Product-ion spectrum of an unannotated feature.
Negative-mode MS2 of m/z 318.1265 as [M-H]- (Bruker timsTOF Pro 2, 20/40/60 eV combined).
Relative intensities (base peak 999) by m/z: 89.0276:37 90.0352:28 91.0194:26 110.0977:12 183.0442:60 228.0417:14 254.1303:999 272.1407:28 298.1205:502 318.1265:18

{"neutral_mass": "319.1332", "fragments": "298.1205 C16H16N3O3-, 254.1303 C15H16N3O-, 89.0276 C6H3N-", "neutral_losses": "FH (hydrogen fluoride) to 298.1205", "formula": "C16H18FN3O3", "rdbe": "9", "name": "4-fluoro-3-[1-(pentan-3-yl)-1H-pyrazole-5-amido]benzoic acid", "smiles": "CCC(CC)n1nccc1C(=O)Nc1cc(C(=O)O)ccc1F"}
